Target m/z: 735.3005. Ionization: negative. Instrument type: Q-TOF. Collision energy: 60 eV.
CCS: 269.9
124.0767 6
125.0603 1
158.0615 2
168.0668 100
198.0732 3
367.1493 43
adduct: [2M-H]-
formula: C18H22F2N2O4
precursor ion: C36H43F4N4O8-
fragments: 168.0668 C8H10NO3-; 124.0767 C7H10NO-
smiles: O=C(O)C1CCC(NC(=O)N2CCOC(c3ccc(F)c(F)c3)C2)CC1
